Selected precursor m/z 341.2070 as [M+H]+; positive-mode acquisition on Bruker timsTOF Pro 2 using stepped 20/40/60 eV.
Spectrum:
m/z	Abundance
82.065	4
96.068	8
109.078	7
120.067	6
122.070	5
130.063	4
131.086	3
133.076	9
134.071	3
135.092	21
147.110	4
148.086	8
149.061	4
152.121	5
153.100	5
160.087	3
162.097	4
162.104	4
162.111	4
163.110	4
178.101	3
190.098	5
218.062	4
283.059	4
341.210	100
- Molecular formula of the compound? C18H24N6O
- Translate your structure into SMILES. C1(C(=O)NC2CCc3nc(C)cn3C2)CCCN(c2ncccn2)C1
